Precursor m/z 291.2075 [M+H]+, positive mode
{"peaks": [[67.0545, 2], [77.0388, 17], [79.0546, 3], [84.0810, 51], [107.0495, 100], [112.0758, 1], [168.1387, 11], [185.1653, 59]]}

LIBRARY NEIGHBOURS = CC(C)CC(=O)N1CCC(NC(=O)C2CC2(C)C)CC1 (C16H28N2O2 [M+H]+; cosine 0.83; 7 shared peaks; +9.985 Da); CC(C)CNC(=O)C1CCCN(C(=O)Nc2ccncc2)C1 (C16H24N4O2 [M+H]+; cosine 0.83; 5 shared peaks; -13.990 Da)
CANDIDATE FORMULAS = C10H26N8S (+0.4 ppm), C17H26N2O2 (+2.7 ppm), C12H24F2N6 (-9.7 ppm); 9 CHNOPSFCl formulas within 10 ppm
FORMULA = C17H26N2O2
DIAGNOSTIC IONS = 107.0495 = hydroxybenzyl; 77.0388 = phenyl
RDBE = 6
SMILES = CC(C)CNC(=O)C1(NCc2ccc(O)cc2)CCCC1
NAME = 1-{[(4-hydroxyphenyl)methyl]amino}-N-(2-methylpropyl)cyclopentane-1-carboxamide
INSTRUMENT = Bruker timsTOF Pro 2
COLLISION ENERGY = 20/40/60 eV combined
CCS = 177.5
